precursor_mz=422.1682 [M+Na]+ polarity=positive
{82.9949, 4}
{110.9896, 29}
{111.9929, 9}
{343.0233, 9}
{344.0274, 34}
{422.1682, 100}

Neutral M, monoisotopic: 399.1794. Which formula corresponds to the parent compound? C21H25N3O5. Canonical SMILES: COc1cccc(NC(=O)Nc2ccc3c(c2)N(C)C(=O)C(C)(C)CO3)c1OC. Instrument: Orbitrap ID-X, MSn scans merged into one pseudo-MS2. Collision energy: stepped or merged NCE 20/40/45/60.
